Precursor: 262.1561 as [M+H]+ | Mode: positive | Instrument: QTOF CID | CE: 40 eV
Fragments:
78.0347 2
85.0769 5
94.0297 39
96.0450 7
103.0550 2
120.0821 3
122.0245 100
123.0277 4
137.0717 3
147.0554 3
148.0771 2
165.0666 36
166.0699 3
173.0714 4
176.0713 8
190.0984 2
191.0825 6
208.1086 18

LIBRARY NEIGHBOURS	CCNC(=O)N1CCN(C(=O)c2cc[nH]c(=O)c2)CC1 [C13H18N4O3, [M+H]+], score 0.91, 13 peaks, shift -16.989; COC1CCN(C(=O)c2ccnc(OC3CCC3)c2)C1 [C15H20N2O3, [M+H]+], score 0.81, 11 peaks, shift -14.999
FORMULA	C14H19N3O2
GROUPS	amide; secondary amine; pyridine; piperazine
SMILES	O=C(c1ccnc(OC2CCC2)c1)N1CCNCC1
